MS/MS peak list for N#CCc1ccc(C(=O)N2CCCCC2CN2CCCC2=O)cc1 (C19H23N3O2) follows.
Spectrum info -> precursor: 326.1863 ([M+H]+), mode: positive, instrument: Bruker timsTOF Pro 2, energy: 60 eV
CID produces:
BIG PEAKS: 89.0391 / 116.0499 / 144.0448 / 165.1388 | MID-SIZE PEAKS: 109.0768 / 130.0657 / 144.0568 | SMALL PEAKS: 123.0922
